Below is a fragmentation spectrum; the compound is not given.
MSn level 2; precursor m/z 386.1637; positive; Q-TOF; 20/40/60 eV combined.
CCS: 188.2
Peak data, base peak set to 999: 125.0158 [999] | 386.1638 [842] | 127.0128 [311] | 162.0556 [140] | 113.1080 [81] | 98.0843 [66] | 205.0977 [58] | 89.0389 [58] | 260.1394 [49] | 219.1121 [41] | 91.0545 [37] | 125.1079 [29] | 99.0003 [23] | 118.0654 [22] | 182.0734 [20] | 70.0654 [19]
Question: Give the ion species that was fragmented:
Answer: [M+H]+
Question: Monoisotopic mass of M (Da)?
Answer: 385.1557
Question: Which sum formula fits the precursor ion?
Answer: C21H25ClN3O2+
Question: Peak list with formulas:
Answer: 260.1394 C14H18N3O2+; 219.1121 C12H15N2O2+; 205.0977 C11H13N2O2+; 162.0556 C9H8NO2+; 125.0158 C7H6Cl+; 113.1080 C6H13N2+; 98.0843 C5H10N2+; 89.0389 C7H5+
Question: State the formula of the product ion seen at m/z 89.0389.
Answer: C7H5+
Question: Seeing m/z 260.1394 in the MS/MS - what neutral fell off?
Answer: C7H7Cl
Question: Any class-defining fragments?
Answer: 125.0158 = chlorobenzyl, 91.0545 = benzyl/tropylium
Question: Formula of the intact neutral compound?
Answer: C21H24ClN3O2
Question: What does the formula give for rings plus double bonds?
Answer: 11
Question: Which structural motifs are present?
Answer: tertiary amine, benzene ring, aryl chloride
Question: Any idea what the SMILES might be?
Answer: O=c1oc2ccccc2n1CCN1CCCN(Cc2ccc(Cl)cc2)CC1
Question: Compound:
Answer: 3-(2-{4-[(4-chlorophenyl)methyl]-1,4-diazepan-1-yl}ethyl)-2,3-dihydro-1,3-benzoxazol-2-one
